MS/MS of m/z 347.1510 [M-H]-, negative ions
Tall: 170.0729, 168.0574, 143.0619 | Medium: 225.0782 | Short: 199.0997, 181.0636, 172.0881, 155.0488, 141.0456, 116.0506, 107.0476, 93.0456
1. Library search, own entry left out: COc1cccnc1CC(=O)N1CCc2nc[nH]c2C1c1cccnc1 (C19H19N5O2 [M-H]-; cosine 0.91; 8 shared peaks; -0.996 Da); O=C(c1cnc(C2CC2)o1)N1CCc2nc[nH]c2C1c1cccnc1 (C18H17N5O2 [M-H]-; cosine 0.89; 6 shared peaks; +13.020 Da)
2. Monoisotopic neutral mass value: 348.1586
3. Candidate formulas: C20H20N4O2 (-1.0 ppm), C18H19F3N4 (+6.0 ppm), C15H26ClFN4S (+9.2 ppm); 58 CHNOPSFCl formulas within 10 ppm
4. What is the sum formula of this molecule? C20H20N4O2
5. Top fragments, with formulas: 225.0782 C12H9N4O-, 172.0881 C10H10N3-, 170.0729 C10H8N3-, 168.0574 C10H6N3-, 143.0619 C9H7N2-
6. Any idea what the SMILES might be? COC(C(=O)N1CCc2nc[nH]c2C1c1cccnc1)c1ccccc1
7. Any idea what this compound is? (2R)-2-methoxy-2-phenyl-1-[4-(pyridin-3-yl)-3H,4H,5H,6H,7H-imidazo[4,5-c]pyridin-5-yl]ethan-1-one
8. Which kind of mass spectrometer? Bruker timsTOF Pro 2
9. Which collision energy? 40 eV
10. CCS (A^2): 182.4
